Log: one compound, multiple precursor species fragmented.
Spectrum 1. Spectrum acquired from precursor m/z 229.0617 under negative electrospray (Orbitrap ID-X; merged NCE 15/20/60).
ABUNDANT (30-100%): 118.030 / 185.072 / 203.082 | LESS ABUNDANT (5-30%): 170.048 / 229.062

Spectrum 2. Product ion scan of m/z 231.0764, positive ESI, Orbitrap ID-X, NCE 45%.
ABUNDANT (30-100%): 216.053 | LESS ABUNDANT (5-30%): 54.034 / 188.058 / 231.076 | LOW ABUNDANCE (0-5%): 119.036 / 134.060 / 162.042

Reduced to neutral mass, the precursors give 230.0690 from 229.0617 as [M-H]-; 230.0691 from 231.0764 as [M+H]+.
{"formula": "C12H10N2O3", "fragments": "from the [M-H]- precursor, 185.072 C11H9N2O-, 170.048 C10H6N2O-", "smiles": "COc1ccccc1-c1ncc(C(=O)O)cn1"}
